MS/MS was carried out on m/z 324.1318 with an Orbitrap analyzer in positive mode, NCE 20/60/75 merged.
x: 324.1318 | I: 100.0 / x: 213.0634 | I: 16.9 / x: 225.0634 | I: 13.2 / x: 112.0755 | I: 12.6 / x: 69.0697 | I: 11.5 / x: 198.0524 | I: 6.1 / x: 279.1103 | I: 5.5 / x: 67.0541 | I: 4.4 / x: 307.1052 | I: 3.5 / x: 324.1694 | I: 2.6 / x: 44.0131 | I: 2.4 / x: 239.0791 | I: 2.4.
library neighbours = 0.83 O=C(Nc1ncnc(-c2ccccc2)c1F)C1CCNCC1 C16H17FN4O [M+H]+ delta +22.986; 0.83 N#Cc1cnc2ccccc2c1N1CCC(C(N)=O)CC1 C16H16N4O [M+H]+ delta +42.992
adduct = [M+H]+
formula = C16H16F3N3O
smiles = c12ccc(C(F)(F)F)cc1nccc2N1CCC(C(N)=O)CC1
